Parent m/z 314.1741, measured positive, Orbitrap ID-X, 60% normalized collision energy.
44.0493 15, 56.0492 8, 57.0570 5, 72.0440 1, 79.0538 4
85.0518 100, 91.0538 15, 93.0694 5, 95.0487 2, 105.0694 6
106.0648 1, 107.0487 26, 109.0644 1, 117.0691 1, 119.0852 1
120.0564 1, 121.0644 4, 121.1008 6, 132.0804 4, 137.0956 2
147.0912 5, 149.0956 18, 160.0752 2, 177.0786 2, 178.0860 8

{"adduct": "[M+H]+", "formula": "C19H23NO3", "diagnostic_ions": "91.0538 = benzyl/tropylium", "smiles": "CC(C)c1ccc(OCC(=O)NCCOc2ccccc2)cc1"}
